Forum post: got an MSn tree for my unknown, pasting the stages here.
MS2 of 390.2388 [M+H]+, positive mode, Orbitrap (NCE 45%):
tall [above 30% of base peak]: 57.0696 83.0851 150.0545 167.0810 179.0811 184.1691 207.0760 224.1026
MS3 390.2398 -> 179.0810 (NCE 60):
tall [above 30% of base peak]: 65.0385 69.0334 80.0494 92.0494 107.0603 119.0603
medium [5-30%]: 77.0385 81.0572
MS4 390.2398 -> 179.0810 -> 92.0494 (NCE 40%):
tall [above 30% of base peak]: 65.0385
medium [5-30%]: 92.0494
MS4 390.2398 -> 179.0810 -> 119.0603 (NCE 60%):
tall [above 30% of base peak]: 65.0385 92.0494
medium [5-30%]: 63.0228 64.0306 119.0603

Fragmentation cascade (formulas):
C21H32N3O4+ -(C12H21NO2)-> C9H11N2O2+ -(C3H5NO2)-> C6H6N+
C21H32N3O4+ -(C12H21NO2)-> C9H11N2O2+ -(C2H4O2)-> C7H7N2+
Q: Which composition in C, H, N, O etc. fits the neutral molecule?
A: C21H31N3O4
Q: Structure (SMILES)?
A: COc1cc(C=NNC(=O)C2CCC(C(C)(C)C)CC2)ccc1OCC(N)=O
